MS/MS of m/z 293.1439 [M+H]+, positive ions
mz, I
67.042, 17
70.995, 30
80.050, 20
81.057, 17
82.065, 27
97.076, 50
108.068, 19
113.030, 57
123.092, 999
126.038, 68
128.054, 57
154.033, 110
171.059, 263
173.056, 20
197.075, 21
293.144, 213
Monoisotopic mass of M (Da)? 292.1358
Formula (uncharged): C14H20N4OS
Proposed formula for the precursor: C14H21N4OS+
What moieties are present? amide, pyrazole, thiazole
Structure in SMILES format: CCc1nc(C)c(C(=O)NC(C)c2cnn(C)c2C)s1
MS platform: Bruker timsTOF Pro 2
Which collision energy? 20/40/60 eV combined
Collision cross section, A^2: 177.3
